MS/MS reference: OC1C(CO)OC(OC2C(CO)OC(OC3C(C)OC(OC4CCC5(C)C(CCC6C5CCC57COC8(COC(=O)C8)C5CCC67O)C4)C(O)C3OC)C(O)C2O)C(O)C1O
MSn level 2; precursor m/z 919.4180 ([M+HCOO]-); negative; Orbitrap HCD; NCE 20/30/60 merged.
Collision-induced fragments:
5-30%: 83.0135; 125.0243; 143.0351; 221.0666; 263.0770; 323.0977
30-100%: 59.0135; 71.0136; 73.0292; 85.0292; 89.0242; 101.0242; 113.0243; 119.0349; 161.0457; 179.0560
